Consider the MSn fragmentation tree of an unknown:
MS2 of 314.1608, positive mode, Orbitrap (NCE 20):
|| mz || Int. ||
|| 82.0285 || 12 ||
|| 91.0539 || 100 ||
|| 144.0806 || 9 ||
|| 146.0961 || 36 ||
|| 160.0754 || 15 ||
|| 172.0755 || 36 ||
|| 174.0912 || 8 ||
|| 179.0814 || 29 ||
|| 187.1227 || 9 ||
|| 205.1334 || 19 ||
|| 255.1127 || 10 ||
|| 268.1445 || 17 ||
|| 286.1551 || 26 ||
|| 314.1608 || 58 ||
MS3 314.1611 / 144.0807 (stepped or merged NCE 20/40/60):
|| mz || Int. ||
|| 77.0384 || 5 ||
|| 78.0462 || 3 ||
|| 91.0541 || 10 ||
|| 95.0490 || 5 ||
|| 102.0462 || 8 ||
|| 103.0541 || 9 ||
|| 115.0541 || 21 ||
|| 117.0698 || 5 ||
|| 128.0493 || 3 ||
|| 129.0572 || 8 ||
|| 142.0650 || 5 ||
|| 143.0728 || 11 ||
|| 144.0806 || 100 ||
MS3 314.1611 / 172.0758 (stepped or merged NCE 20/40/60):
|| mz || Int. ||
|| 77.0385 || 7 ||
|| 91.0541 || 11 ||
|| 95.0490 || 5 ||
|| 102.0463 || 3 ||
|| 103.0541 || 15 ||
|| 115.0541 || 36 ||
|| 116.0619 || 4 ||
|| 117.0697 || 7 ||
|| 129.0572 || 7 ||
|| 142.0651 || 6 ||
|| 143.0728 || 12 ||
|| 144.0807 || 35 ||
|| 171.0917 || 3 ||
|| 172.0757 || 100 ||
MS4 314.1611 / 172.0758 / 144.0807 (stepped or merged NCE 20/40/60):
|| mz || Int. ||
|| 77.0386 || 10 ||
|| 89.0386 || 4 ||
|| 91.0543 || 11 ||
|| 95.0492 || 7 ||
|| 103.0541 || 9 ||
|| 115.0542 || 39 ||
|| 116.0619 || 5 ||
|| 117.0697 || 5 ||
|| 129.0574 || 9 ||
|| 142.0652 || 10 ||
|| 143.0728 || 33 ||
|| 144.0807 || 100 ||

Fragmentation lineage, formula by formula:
C16H20N5O2+, minus C6H10N4O2 gives C10H10N+
C16H20N5O2+, minus C5H10N4O gives C11H10NO+, minus CO gives C10H10N+
- Precursor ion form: [M+H]+
- Proposed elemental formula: C16H19N5O2
- Compound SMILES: Cn1cc(C(=O)NCC2CC(=O)N(Cc3ccccc3)C2)nn1
